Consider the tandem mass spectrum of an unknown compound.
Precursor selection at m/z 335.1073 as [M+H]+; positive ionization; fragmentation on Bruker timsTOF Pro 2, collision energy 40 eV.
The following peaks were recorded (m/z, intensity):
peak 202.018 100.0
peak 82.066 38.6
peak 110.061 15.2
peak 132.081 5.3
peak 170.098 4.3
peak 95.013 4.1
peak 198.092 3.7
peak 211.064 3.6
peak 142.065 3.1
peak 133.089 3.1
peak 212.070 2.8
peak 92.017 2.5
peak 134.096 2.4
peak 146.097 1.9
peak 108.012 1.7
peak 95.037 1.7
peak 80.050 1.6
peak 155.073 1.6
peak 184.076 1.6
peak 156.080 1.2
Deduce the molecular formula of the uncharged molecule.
C16H18N2O4S
Proposed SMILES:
Cc1cccc2c1N(C(=O)c1coc(S(=O)(=O)N(C)C)c1)CC2
